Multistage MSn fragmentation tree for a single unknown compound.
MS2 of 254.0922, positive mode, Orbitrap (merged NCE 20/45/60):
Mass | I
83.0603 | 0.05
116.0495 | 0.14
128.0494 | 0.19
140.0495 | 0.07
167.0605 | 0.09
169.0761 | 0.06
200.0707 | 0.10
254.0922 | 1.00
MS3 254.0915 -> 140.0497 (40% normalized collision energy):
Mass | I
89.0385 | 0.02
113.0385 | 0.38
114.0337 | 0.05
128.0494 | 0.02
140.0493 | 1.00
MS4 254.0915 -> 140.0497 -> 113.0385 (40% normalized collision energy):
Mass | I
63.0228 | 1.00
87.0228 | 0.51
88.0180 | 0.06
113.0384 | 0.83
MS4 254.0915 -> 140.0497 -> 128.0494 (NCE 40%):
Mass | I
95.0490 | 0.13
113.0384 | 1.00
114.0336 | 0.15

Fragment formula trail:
C14H12N3O2+ -(C4H6N2O2)-> C10H6N+ -(CHN)-> C9H5+
C14H12N3O2+ -(C4H6N2O2)-> C10H6N+ -(C)-> C9H6N+
Q: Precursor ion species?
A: [M+H]+
Q: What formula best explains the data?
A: C14H11N3O2
Q: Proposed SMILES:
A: Cc1nccn1-c1cc(C(=O)O)c2ccccc2n1
